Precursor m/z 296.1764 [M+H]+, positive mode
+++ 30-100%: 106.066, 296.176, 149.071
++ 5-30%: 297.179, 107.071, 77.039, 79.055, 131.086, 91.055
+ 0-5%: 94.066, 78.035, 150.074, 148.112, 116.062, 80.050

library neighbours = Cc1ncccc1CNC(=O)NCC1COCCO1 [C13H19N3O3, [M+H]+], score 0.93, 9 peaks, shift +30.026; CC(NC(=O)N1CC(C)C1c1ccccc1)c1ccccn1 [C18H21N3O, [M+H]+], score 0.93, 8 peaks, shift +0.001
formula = C18H21N3O
fragments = 149.071 C8H9N2O+; 131.086 C10H11+; 106.066 C7H8N+; 94.066 C6H8N+; 91.055 C7H7+; 79.055 C6H7+; 78.035 C5H4N+; 77.039 C6H5+
smiles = Cc1ccncc1CNC(=O)NCC1CC1c1ccccc1
instrument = Bruker timsTOF Pro 2
collision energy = 20/40/60 eV combined
